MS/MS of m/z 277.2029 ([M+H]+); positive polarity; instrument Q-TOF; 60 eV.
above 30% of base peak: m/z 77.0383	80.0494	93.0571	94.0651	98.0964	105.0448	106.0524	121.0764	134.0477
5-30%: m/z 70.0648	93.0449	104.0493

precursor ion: C15H25N4O+
fragments: 121.0764 C7H9N2+; 106.0524 C6H6N2+; 105.0448 C6H5N2+; 94.0651 C6H8N+; 80.0494 C5H6N+
formula: C15H24N4O
smiles: CN1CCC(N(C)C(=O)C2CC2c2cnn(C)c2)CC1
